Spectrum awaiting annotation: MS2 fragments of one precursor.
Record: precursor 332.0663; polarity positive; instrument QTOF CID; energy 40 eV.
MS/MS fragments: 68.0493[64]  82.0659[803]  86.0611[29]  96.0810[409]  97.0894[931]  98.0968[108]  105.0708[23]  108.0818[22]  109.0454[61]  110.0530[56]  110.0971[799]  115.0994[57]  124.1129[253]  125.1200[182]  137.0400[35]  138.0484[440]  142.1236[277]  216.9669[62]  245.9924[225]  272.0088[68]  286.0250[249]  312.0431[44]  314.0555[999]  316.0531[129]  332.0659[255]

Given [M+H]+, one obtains M = 332.0663 - 1.0073 = 331.0590 Da.
Allowing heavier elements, C14H19BrFNO2 fits at +2.1 ppm (RDBE 5).
Main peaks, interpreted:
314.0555 C14H18BrFNO+, loss of water (H2O)
286.0250 C12H14BrFNO+, loss of C2H6O
142.1236 C8H16NO+, loss of C6H4BrFO
138.0484 C8H7FO+, loss of C6H13BrNO
124.1129 C8H14N+, loss of C6H6BrFO2
110.0971 C7H12N+, loss of C7H8BrFO2
97.0894 C6H11N+, loss of C8H9BrFO2
96.0810 C6H10N+, loss of C8H10BrFO2
82.0659 C5H8N+, loss of C9H12BrFO2
Substructure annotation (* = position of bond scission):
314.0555 *C1CCN(CCOc2cc(F)cc(Br)c2)CC1C
286.0250 *CN(CCOc1cc(F)cc(Br)c1)CC(*)C
142.1236 *CCN1CCC(O)C(C)C1
138.0484 *CCOc1cc(*)cc(F)c1
The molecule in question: 1-[2-(3-bromo-5-fluorophenoxy)ethyl]-3-methylpiperidin-4-ol (C14H19BrFNO2), SMILES CC1CN(CCOc2cc(F)cc(Br)c2)CCC1O.
